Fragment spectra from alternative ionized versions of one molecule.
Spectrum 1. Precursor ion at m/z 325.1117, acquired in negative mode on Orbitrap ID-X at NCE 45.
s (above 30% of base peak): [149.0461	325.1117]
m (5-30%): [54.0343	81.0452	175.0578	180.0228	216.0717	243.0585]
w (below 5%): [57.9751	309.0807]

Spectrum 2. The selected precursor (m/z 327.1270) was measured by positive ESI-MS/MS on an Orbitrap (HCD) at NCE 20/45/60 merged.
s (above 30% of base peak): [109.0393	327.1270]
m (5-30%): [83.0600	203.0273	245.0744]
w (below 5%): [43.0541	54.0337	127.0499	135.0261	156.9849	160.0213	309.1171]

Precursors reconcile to 326.1190 from 325.1117 as [M-H]-, 326.1197 from 327.1270 as [M+H]+.
Question: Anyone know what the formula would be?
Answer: C17H18N4OS
Question: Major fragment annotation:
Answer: from the [M+H]+ precursor, 309.1171 C17H17N4S+; 245.0744 C13H13N2OS+; 203.0273 C10H7N2OS+; 109.0393 C5H5N2O+; 83.0600 C4H7N2+
Question: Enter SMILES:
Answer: CC(C)c1ccc(-c2csc(NC(=O)c3ccnn3C)n2)cc1
